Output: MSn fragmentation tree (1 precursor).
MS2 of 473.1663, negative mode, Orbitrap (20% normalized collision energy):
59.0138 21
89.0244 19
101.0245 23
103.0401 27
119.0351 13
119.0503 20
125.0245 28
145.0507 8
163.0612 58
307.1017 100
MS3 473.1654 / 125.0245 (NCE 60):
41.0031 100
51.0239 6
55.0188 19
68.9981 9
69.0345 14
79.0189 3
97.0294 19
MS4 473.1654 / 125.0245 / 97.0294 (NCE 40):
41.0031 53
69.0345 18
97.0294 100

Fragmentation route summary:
C21H29O12-, minus C15H24O9 gives C6H5O3-, minus CO gives C5H5O2-
- Which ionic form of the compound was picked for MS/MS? [M+HCOO]-
- Which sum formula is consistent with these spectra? C20H28O10
- Molecular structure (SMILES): OC1C(O)C(C)OC(OCC2OC(Oc3ccc(C=C)cc3)C(O)C(O)C2O)C1O
